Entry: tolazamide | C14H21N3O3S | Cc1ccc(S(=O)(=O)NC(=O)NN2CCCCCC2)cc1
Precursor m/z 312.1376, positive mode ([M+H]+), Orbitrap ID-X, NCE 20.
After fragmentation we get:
over 30%	97.0886 [C6H11N+], 115.1230 [C6H15N2+], 312.1378 [C14H22N3O3S+]
5 to 30%	61.0397 [CH5N2O+], 68.0495 [C4H6N+], 98.0964 [C6H12N+], 113.1073 [C6H13N2+], 141.1023 [C7H13N2O+], 155.0162 [C7H7O2S+], 156.1132 [C7H14N3O+], 157.1210 [C7H15N3O+]
up to 5%	82.0651 [C5H8N+]
